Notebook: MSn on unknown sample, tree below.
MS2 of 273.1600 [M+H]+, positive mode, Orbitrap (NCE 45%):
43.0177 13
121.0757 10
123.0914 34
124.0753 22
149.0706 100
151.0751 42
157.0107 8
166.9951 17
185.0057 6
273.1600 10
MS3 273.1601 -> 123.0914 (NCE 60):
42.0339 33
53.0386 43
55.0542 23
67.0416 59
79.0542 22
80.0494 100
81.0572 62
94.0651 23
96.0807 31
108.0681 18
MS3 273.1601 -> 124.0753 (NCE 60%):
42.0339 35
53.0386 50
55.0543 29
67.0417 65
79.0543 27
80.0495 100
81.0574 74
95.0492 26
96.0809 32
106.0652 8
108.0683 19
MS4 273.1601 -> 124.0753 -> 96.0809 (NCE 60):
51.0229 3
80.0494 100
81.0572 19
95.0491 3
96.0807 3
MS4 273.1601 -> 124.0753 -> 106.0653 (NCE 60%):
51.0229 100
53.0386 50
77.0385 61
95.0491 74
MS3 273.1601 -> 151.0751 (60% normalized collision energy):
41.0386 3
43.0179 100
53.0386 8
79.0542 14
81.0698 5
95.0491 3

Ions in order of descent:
C16H21N2O2+ -(C9H10O2)-> C7H11N2+
C16H21N2O2+ -(C9H11NO)-> C7H10NO+ -(CO)-> C6H10N+
C16H21N2O2+ -(C9H11NO)-> C7H10NO+ -(H2O)-> C7H8N+
C16H21N2O2+ -(C7H10N2)-> C9H11O2+
formula	C16H20N2O2
smiles	Cc1ccc(NC(=O)c2cc(C(C)C)oc2C)c(C)n1
